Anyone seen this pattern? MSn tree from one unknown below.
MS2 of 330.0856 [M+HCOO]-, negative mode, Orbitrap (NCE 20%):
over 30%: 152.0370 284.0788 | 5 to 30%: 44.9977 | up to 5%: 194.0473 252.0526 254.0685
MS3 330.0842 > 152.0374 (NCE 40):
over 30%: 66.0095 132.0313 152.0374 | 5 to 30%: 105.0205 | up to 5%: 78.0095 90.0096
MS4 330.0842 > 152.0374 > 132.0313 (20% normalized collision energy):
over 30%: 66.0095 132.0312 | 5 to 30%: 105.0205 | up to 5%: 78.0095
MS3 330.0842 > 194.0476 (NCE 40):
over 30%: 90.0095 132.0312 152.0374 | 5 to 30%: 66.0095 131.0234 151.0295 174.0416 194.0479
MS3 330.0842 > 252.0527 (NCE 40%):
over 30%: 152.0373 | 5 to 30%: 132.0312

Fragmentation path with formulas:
C11H13FN5O6- -(C6H10O6)-> C5H3FN5- -(FH)-> C5H2N5-
C11H13FN5O6- -(C2H6O3)-> C9H7FN5O3-
- Molecular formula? C10H12FN5O4
- Class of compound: Purine nucleosides
- Report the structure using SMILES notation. Nc1nc(F)nc2c1ncn2C1OC(CO)C(O)C1O
- Name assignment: Fludarabine
